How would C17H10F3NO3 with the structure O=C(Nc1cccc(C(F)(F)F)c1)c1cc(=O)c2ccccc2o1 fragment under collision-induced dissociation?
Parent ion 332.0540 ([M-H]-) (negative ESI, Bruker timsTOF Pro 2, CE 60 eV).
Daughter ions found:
# BIG PEAKS [over 30%]
101.0405 145.0300
# MID-SIZE PEAKS [5 to 30%]
77.0401 117.0345
